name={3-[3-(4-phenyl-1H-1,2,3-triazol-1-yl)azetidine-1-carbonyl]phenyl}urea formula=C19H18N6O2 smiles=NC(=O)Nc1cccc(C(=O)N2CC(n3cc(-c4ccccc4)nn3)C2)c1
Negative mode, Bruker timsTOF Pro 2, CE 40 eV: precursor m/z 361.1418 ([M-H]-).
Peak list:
115.0549: 17; 142.0649: 100; 161.0724: 21
